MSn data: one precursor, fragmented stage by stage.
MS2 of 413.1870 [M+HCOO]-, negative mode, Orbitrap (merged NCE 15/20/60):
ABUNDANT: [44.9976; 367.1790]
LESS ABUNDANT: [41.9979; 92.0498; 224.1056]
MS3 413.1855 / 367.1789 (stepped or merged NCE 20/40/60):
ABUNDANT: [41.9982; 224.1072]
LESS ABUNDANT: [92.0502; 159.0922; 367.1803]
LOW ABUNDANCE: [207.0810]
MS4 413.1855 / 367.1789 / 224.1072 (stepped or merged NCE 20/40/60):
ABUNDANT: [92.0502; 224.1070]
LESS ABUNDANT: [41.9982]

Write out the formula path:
C26H25N2O3-, minus CH2O2 gives C25H23N2O-, minus C10H9N gives C15H14NO-
FORMULA: C25H24N2O
CLASS: Benzene and substituted derivatives / Diphenylmethanes
SMILES: O=C(CC(c1ccccc1)c1ccccc1)NCCc1c[nH]c2ccccc12
